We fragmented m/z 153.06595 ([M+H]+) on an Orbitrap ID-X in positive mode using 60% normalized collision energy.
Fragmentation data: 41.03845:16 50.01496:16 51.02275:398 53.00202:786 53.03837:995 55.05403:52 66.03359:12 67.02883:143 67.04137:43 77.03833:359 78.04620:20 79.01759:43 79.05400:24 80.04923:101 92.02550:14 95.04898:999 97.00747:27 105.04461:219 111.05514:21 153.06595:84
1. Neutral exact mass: 152.0586
2. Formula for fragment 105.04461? C6H5N2+
3. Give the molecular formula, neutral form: C7H8N2O2
4. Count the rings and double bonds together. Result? 5
5. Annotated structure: O=C(O)c1cc(C2CC2)[nH]n1
6. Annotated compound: 3-cyclopropyl-1H-pyrazole-5-carboxylic acid
